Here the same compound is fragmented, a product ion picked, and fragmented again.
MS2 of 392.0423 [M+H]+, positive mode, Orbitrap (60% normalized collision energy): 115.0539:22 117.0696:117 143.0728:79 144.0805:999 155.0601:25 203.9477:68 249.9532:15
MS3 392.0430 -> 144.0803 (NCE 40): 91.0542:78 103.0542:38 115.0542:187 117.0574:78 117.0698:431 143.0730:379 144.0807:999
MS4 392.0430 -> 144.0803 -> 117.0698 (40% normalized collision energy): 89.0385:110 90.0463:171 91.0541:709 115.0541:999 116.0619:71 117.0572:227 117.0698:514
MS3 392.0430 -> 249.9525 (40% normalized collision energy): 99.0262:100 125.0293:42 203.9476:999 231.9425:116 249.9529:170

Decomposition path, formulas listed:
C17H19BrN3OS+ -(C7H9BrN2OS)-> C10H10N+ -(CHN)-> C9H9+
Question: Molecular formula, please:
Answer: C17H18BrN3OS
Question: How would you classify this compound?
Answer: Organoheterocyclic compounds > Indoles and derivatives > Indoles
Question: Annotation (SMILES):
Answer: CC(C)c1sc(Br)nc1C(=O)NCCc1c[nH]c2ccccc12
